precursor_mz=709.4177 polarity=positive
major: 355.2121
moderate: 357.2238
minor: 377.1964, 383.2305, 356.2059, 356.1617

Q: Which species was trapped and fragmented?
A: [2M+H]+
Q: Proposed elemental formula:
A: C20H26N4O2
Q: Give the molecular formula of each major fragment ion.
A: 355.2121 C20H27N4O2+
Q: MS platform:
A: Bruker timsTOF Pro 2
Q: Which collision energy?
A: 40 eV
Q: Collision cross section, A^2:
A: 269.8
